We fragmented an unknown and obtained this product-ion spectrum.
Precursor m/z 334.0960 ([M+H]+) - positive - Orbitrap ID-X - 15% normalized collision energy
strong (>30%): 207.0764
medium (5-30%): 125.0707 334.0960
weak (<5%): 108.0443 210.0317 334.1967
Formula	C16H16ClN3O3
Smiles	c1ccc(NC(=O)CCC(=O)NN=C(C)c2ccco2)c(Cl)c1
